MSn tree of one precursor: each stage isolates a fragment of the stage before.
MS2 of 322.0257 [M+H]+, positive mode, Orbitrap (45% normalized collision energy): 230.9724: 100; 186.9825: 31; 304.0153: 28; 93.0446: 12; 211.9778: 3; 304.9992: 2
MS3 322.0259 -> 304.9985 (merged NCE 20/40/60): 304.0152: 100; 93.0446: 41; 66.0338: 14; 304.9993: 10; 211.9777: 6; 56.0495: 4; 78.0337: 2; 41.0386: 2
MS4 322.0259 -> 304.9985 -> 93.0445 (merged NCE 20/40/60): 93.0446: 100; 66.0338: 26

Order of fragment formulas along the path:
C13H10Cl2N5O+ -(H3N)-> C13H7Cl2N4O+ -(C8H2Cl2N2O)-> C5H5N2+
Which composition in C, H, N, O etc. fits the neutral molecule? C13H9Cl2N5O
Molecular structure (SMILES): c1c(Cl)cn2cc(C(=O)NNc3ccccn3)nc2c1Cl
Assigned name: 6,8-dichloro-N'-(2-pyridinyl)imidazo[1,2-a]pyridine-2-carbohydrazide
